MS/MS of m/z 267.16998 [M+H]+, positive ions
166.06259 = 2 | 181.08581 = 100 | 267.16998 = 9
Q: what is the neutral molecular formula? C14H22N2O3. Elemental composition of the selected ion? C14H23N2O3+. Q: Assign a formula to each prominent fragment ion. 181.08581 C10H13O3+. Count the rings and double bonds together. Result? 5. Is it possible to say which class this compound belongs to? Benzene and substituted derivatives / Phenylmethylamines. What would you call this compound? Trimetazidine. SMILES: COc1ccc(CN2CCNCC2)c(OC)c1OC. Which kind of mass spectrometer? Orbitrap ID-X. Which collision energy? NCE 15%.
